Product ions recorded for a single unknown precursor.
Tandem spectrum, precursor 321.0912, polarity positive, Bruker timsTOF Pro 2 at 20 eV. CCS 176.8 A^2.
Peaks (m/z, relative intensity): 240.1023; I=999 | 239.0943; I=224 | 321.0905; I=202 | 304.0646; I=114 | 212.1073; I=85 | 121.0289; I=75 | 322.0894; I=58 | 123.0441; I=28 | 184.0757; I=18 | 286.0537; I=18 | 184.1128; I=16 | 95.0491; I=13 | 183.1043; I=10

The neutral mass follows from [M+H]+ as 321.0912 - 1.0073 = 320.0839 Da.
My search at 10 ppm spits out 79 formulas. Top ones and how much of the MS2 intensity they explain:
C8H22ClN4O3PS +0.1 ppm, 93%
C14H14FN4O2P +0.3 ppm, 97%
C15H16N2O4S +2.6 ppm, 97%
Tied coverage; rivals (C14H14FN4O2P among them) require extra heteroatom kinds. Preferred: C15H16N2O4S, +2.6 ppm, RDBE 9.
Diagnostic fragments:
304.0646 C15H14NO4S+, loss of ammonia (H3N)
240.1023 C15H14NO2+, loss of H3NO2S
239.0943 C15H13NO2+, loss of H4NO2S
212.1073 C14H14NO+, loss of CH3NO3S
121.0289 C7H5O2+, loss of C8H12N2O2S
Rough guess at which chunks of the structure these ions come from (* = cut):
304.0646 *S(=O)(=O)c1ccc2c(c1)N(C(=O)c1ccc(CC)o1)CC2
240.1023 *c1ccc2c(c1)N(C(=O)c1ccc(CC)o1)CC2
239.0943 *c1ccc2c(c1)N(C(=O)c1ccc(CC)o1)CC2
121.0289 *C(=O)c1ccc(CC)o1
Everything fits CCc1ccc(C(=O)N2CCc3ccc(S(N)(=O)=O)cc32)o1, a C15H16N2O4S molecule.
